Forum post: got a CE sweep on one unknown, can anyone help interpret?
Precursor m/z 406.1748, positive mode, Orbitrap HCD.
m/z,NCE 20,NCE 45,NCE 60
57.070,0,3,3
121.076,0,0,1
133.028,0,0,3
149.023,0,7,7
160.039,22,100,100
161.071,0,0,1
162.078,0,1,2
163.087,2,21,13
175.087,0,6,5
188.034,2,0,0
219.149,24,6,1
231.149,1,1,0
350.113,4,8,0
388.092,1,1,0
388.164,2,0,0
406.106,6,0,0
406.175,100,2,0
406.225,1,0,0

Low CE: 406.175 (C23H24N3O4+) most intense. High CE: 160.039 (C9H6NO2+) most intense.
1. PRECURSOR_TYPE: [M+H]+
2. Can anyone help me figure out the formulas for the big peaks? 219.149 C13H19N2O+; 163.087 C9H11N2O+; 160.039 C9H6NO2+
3. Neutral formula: C23H23N3O4
4. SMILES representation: CC(C)CN1C(=O)CCc2cc(NC(=O)CN3C(=O)c4ccccc4C3=O)ccc21
